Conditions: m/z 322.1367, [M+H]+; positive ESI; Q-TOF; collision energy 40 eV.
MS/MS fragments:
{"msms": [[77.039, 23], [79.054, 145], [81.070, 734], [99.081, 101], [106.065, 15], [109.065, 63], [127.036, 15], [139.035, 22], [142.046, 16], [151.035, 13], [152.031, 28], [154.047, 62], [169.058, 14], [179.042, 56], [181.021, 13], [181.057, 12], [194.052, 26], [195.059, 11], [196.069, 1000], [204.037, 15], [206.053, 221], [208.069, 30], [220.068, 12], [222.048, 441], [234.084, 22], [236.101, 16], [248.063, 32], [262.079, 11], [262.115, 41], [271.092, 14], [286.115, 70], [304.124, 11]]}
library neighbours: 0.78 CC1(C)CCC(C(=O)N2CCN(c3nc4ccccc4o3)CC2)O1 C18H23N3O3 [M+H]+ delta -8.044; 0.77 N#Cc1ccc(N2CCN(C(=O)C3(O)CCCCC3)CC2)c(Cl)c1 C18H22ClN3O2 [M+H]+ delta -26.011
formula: C16H17F2N3O2
groups: amide; benzene ring; pyrazole; aryl fluoride
smiles: CC1(C)CCC(C(=O)Nc2cc(-c3cccc(F)c3F)n[nH]2)O1
